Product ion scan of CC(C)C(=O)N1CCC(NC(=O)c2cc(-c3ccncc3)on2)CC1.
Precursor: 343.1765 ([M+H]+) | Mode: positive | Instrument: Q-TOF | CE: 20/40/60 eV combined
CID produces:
79.042:10 80.049:3 84.081:2 92.050:4 119.061:17 120.045:4 127.087:2 147.056:100 197.129:2 273.136:13 343.178:66
